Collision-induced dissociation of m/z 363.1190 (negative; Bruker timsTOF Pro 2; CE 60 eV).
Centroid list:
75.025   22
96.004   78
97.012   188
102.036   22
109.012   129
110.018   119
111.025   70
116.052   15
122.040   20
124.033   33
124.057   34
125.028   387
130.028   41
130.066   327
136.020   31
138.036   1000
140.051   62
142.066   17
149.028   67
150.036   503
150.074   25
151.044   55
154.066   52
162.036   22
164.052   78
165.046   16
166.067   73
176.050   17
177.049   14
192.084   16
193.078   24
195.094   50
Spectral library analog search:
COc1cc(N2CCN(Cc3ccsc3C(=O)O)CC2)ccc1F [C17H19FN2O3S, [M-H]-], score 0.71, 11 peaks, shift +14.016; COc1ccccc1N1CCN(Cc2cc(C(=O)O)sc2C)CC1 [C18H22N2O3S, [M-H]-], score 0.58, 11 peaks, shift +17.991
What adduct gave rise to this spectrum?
[M-H]-
Neutral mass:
364.1257
Formulas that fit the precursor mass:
C18H21FN2O3S (+1.6 ppm), C10H26ClN4O6P (-4.3 ppm), C14H21FN2O8 (-5.3 ppm), C17H24Cl2F2N2 (-6.0 ppm); 113 CHNOPSFCl formulas within 10 ppm
Elemental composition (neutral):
C18H21FN2O3S
Ion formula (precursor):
C18H20FN2O3S-
Annotate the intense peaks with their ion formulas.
164.052 C9H7FNO-; 150.036 C8H5FNO-; 138.036 C7H5FNO-; 130.066 C9H8N-; 110.018 C6H3FO-; 109.012 C6H5S-; 97.012 C5H5S-; 96.004 C5H4S-
Product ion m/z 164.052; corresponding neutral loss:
C9H13NO2S
Molecular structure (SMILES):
c1(F)ccc(N2CCN(Cc3cc(C(=O)O)sc3C)CC2)cc1OC
